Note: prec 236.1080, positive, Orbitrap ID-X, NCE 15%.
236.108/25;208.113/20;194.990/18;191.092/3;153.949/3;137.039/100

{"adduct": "[M+H-H2O]+", "candidate_formulas": "C13H16FNO3 (-0.5 ppm), C6H16FN7OS (-3.2 ppm), C7H17FN5O2P (+3.6 ppm), C16H15NO2 (+4.0 ppm); 8 CHNOPSFCl formulas within 5 ppm", "formula": "C13H16FNO3", "fragments": "208.113 C12H15FNO+; 137.039 C8H6FO+", "neutral_losses": "CO (carbon monoxide) to 208.113", "smiles": "Cc1cc(F)ccc1C(=O)NCC(C)(C)C(=O)O"}
